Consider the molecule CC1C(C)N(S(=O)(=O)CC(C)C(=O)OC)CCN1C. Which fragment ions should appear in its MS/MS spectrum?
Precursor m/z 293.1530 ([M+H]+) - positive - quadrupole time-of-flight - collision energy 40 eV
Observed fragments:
(70.066, 2), (72.081, 100), (73.065, 4), (84.081, 7), (86.097, 5), (101.060, 2), (112.076, 3), (112.100, 5), (113.108, 3), (127.123, 10), (129.139, 5), (176.038, 6)
Ion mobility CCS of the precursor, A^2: 165.5
